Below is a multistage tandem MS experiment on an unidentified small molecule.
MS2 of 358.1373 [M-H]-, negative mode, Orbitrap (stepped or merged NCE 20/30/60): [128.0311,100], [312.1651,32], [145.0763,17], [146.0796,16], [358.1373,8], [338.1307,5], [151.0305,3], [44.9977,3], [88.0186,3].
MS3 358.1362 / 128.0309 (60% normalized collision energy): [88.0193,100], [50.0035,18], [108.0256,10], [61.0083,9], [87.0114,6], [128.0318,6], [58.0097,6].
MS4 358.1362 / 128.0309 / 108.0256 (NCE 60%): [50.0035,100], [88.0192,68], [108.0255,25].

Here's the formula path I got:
C19H18F2N3O2-, minus C13H14N2O2 gives C6H4F2N-, minus FH gives C6H3FN-
FORMULA	C19H19F2N3O2
SMILES	Cc1ccc(N2CC(CNC(=O)Nc3c(F)cccc3F)CC2=O)cc1
